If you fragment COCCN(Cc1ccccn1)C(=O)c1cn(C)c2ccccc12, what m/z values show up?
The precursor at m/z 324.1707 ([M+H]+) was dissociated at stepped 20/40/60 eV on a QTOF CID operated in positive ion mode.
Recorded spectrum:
158.061 / 100 (C10H8NO+)
130.066 / 15 (C9H8N+)
103.055 / 6
77.039 / 3 (C6H5+)
324.171 / 2 (C19H22N3O2+)
Ion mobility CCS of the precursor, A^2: 176.0
